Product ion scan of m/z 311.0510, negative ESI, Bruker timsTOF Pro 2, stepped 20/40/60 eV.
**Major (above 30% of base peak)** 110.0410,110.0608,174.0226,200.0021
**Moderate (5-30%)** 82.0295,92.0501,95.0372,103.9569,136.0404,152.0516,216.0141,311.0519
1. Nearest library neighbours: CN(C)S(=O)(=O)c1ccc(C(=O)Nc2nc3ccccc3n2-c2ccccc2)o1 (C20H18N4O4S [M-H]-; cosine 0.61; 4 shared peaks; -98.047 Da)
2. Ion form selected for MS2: [M-H]-
3. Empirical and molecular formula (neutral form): C13H13FN2O4S
4. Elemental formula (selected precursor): C13H12FN2O4S-
5. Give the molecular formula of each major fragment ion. 200.0021 C7H6NO4S-; 174.0226 C6H8NO3S-; 152.0516 C8H7FNO-; 110.0410 C6H5FN-; 95.0372 C5H5NO-
6. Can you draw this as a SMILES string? Cc1cc(CS(=O)(=O)CC(=O)Nc2ccccc2F)no1
